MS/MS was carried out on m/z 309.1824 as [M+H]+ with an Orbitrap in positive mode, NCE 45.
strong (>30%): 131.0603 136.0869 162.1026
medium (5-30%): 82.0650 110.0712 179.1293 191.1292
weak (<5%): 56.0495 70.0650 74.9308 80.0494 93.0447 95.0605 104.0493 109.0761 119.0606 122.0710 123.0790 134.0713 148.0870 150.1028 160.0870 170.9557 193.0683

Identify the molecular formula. C17H20N6. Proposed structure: Cc1nccc(N2CCN(Cc3nc4ccccc4[nH]3)CC2)n1.
